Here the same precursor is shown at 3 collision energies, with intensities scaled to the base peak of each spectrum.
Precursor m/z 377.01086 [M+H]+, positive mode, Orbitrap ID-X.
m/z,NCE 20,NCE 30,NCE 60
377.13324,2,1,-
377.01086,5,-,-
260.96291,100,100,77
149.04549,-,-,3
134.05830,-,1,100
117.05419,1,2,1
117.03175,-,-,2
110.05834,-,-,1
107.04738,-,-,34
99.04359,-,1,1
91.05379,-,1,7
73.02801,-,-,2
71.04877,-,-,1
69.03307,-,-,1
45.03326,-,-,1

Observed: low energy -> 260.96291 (C6H6IN4+) base peak; high energy -> 134.05830 (C6H6N4+) base peak.
Predicted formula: C11H13IN4O3. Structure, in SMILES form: c12ncnc(N)c1c(I)cn2C1CC(O)C(CO)O1.
